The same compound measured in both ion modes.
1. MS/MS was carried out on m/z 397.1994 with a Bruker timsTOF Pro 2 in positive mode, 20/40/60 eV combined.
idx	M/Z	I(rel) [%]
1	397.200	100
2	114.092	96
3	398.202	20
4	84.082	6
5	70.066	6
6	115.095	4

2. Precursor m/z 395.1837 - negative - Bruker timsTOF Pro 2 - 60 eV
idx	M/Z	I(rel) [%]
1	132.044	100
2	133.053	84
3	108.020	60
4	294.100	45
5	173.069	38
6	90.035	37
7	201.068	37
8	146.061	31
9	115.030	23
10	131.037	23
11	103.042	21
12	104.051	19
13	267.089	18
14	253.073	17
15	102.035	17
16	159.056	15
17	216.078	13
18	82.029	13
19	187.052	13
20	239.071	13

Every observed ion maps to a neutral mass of 396.1921 from 397.1994 as [M+H]+, 396.1910 from 395.1837 as [M-H]-.
- Provide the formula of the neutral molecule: C20H24N6O3
- What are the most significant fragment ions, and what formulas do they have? from the [M+H]+ precursor, 114.092 C6H12NO+, 84.082 C5H10N+, 70.066 C4H8N+
- Structural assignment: Cc1noc2nc(C3CC3)cc(C(=O)Nc3cnn(CCN4CCOCC4)c3)c12
